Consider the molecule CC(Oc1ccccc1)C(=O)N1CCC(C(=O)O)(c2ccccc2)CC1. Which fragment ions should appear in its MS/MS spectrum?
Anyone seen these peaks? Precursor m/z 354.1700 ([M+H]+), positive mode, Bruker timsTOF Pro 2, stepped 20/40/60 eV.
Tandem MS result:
77.0391|274 <C6H5+>
91.0546|110 <C7H7+>
93.0703|131 <C7H9+>
103.0547|107 <C8H7+>
117.0670|91
121.0654|534 <C8H9O+>
143.0836|115
158.0970|376 <C11H12N+>
160.1124|172 <C11H14N+>
187.0996|456 <C12H13NO+>
204.1022|327 <C12H14NO2+>
206.1179|283 <C12H16NO2+>
232.1335|299 <C14H18NO2+>
308.1650|197 <C20H22NO2+>
354.1709|999 <C21H24NO4+>
